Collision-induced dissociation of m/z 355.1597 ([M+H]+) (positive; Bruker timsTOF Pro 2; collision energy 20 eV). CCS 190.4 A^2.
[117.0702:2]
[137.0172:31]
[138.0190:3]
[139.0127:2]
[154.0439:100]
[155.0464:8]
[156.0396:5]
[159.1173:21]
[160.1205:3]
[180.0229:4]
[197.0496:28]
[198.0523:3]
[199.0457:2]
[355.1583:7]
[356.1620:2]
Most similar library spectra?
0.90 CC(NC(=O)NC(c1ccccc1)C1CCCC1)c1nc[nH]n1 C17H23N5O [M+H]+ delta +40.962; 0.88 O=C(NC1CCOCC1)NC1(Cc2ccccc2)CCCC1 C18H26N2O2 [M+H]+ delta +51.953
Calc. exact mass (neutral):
354.1514
Empirical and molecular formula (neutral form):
C19H22N4OS
Structural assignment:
CC1(C)CCC(NC(=O)NCc2cn3ccsc3n2)c2ccccc21
Putative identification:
1-(4,4-dimethyl-1,2,3,4-tetrahydronaphthalen-1-yl)-3-({imidazo[2,1-b][1,3]thiazol-6-yl}methyl)urea
